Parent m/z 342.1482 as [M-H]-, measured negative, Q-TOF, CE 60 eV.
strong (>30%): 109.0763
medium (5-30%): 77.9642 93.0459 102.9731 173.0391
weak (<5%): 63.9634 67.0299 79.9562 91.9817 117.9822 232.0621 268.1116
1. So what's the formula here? C15H25N3O4S
2. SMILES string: O=C(O)CCCC1CCCCN1S(=O)(=O)c1cnn(C(C)C)c1
